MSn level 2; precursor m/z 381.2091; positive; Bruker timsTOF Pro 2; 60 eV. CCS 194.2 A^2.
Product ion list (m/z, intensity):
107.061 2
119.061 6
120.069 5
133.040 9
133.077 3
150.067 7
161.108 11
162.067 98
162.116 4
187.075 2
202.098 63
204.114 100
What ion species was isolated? [M+H]+
Write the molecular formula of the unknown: C22H25FN4O
Best-matching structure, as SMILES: c1(C2=CCN(C(=O)NCc3ccc(N4CCCC4)nc3)CC2)ccccc1F
